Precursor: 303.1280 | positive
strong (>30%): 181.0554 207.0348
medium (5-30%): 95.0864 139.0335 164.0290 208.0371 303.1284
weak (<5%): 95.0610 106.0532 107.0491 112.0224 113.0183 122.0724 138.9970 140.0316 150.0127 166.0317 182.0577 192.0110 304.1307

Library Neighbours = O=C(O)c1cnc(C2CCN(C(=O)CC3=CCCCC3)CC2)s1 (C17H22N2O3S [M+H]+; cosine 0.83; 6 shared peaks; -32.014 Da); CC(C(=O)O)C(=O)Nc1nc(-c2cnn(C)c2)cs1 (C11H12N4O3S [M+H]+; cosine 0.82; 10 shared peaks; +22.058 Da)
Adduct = [M+H]+
Candidate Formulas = C12H19FN4O2S (-1.8 ppm), C15H18N4OS (+2.0 ppm), C14H20ClFN2O2 (+3.3 ppm), C17H16F2N2O (-7.8 ppm), C11H24ClFN2O2S (-7.9 ppm); 40 CHNOPSFCl formulas within 10 ppm
Formula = C15H18N4OS
Groups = amide; pyrazole; thiazole
Smiles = Cn1cc(-c2csc(NC(=O)CC3=CCCCC3)n2)cn1
Name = 2-(cyclohex-1-en-1-yl)-N-[4-(1-methyl-1H-pyrazol-4-yl)-1,3-thiazol-2-yl]acetamide
Instrument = Bruker timsTOF Pro 2
Collision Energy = stepped 20/40/60 eV
Ccs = 175.3
